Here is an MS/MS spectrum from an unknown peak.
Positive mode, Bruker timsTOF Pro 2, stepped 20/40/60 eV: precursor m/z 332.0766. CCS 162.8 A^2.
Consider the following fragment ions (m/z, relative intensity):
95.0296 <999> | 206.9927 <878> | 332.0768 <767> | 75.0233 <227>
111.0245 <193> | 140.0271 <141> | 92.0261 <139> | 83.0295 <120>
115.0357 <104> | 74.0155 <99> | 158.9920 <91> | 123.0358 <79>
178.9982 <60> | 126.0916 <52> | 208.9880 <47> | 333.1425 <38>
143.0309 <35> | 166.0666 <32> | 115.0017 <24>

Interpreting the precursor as [M+H-H2O]+ gives M = 332.0766 + 17.0033, i.e. 349.0799 Da.
96 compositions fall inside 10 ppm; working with C14H17F2NO5S (+1.0 ppm; RDBE 6).
Given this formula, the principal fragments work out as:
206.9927 C7H5F2O3S+, loss of C7H11NO
123.0358 C3H9NO2S+, loss of C11H7F2O2
115.0357 C6H5F2+, loss of C8H11NO4S
95.0296 C6H4F+, loss of C8H12FNO4S
92.0261 C6H4O+, loss of C8H12F2NO3S
75.0233 C6H3+, loss of C8H13F2NO4S
74.0155 C6H2+, loss of C8H14F2NO4S
Bond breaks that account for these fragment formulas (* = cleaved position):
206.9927 *S(=O)(=O)c1ccccc1OC(F)F
92.0261 *Oc1ccccc1*
75.0233 *c1ccccc1*
74.0155 *c1ccccc1*
The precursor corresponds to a C14H17F2NO5S species with structure O=C(O)C1CCCC(NS(=O)(=O)c2ccccc2OC(F)F)C1.
